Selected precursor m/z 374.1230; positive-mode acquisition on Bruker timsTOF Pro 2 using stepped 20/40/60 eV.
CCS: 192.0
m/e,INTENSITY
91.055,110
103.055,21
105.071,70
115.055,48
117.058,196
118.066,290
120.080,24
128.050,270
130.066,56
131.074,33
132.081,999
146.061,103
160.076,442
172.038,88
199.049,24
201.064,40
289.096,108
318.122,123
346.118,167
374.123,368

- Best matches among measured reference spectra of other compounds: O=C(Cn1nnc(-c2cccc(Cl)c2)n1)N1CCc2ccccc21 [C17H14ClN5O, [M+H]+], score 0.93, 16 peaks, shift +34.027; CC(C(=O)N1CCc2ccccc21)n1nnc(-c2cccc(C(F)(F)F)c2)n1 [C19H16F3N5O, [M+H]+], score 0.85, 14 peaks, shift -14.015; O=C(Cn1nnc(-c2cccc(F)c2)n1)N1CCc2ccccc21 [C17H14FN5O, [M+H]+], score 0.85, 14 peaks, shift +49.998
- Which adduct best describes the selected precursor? [M+H]+
- Chemical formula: C18H14F3N5O
- Exercise: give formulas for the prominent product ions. 160.076 C10H10NO+; 146.061 C9H8NO+
- Groups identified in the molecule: amide; benzene ring; trifluoromethyl
- Elucidated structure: O=C(Cn1nnc(-c2cccc(C(F)(F)F)c2)n1)N1CCc2ccccc21
